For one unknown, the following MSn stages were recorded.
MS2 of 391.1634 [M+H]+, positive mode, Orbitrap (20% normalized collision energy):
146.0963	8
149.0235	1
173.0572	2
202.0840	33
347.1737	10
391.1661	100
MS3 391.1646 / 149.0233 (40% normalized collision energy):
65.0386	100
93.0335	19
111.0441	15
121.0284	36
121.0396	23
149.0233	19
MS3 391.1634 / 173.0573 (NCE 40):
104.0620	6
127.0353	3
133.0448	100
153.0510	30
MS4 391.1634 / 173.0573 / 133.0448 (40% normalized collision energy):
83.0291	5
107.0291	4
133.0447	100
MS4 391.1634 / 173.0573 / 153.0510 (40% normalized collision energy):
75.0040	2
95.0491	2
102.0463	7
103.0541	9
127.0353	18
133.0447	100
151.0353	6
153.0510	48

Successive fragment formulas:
C21H22F3N2O2+, minus C12H14N2O2 gives C9H8F3+, minus F2H2 gives C9H6F+
C21H22F3N2O2+, minus C12H14N2O2 gives C9H8F3+, minus FH gives C9H7F2+
1. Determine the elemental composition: C21H21F3N2O2
2. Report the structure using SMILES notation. O=C1Nc2ccccc2C2(CCN(CCc3ccc(C(F)(F)F)cc3)CC2)O1
